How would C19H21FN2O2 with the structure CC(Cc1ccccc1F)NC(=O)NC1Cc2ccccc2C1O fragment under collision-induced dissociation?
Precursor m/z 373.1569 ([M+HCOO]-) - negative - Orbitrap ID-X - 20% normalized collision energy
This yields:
44.9977,100 / 174.0554,7 / 191.0819,21 / 327.1509,6
